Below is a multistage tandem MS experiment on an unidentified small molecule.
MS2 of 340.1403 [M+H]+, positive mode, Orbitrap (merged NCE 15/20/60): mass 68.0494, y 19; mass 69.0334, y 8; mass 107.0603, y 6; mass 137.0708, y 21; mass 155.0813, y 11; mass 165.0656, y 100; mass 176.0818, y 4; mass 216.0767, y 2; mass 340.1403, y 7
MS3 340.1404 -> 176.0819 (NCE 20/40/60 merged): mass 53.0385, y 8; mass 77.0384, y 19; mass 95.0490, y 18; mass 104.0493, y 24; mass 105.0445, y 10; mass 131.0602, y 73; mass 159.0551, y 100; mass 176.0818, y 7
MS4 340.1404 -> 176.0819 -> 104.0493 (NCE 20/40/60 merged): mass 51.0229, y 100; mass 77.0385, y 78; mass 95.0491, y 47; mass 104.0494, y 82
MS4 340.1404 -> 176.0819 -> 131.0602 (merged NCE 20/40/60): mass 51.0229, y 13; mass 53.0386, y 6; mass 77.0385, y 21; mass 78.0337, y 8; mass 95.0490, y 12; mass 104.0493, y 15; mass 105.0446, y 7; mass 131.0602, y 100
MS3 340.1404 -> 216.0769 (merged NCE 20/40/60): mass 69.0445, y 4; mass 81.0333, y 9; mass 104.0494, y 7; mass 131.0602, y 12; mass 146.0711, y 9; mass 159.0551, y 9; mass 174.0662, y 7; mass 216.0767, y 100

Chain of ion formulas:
C17H18N5O3+ -(C8H8N2O2)-> C9H10N3O+ -(CH3NO)-> C8H7N2+
C17H18N5O3+ -(C6H8N2O)-> C11H10N3O2+
Which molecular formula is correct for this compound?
C17H17N5O3
Write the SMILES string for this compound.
Cc1ncn(CC(=O)NCc2nccnc2-c2ccco2)c(=O)c1C
